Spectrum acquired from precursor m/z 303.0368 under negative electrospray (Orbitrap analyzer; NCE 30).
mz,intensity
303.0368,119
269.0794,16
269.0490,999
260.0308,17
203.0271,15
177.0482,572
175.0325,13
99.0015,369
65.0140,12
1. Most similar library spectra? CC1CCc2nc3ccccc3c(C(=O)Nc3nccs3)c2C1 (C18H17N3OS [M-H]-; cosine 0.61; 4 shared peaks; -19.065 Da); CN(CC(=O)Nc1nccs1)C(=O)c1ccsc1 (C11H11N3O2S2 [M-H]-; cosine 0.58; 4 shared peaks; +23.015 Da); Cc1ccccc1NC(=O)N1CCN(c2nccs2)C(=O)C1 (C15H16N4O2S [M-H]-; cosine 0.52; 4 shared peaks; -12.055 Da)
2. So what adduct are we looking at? [M-H]-
3. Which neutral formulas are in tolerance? C11H3F3N8 (+2.6 ppm), C9H17FO6S2 (-3.2 ppm), C13H12N4OS2 (-3.9 ppm), C20H10ClF (-4.7 ppm); 35 CHNOPSFCl formulas within 5 ppm
4. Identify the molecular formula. C13H12N4OS2
5. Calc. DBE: 10
6. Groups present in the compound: amide, pyridine, thiophene, thiazole
7. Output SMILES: Cc1cc(C)c2c(N)c(C(=O)Nc3nccs3)sc2n1
